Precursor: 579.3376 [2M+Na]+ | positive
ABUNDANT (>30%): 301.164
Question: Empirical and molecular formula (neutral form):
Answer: C14H22N4O2
Question: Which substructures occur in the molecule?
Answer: amide, lactam, pyrazole
Question: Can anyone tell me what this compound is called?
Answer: N-[(1-ethyl-1H-pyrazol-4-yl)methyl]-2-oxo-N-(propan-2-yl)pyrrolidine-3-carboxamide
Question: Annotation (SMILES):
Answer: C(C)(C)N(Cc1cnn(CC)c1)C(=O)C1CCNC1=O
Question: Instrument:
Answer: Bruker timsTOF Pro 2
Question: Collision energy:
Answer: 20/40/60 eV combined
Question: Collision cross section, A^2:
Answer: 235.3
